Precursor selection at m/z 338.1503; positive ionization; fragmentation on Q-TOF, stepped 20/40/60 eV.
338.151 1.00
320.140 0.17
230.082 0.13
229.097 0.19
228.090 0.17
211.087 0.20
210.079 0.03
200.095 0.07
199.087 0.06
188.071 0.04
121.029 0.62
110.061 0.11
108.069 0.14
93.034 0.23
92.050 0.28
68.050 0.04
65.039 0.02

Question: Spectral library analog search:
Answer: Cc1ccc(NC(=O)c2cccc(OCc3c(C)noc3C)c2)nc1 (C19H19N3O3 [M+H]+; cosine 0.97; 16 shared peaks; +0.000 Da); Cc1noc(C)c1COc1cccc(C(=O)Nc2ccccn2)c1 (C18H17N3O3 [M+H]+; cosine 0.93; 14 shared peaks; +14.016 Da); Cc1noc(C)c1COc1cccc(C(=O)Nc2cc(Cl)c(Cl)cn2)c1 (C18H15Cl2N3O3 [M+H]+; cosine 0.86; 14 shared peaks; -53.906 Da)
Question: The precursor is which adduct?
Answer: [M+H]+
Question: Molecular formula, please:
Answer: C19H19N3O3
Question: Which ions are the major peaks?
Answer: 320.140 C19H18N3O2+; 229.097 C13H13N2O2+; 228.090 C13H12N2O2+; 211.087 C13H11N2O+; 121.029 C7H5O2+; 108.069 C6H8N2+; 93.034 C6H5O+; 92.050 C6H6N+
Question: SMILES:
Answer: Cc1cccnc1NC(=O)c1cccc(OCc2c(C)noc2C)c1
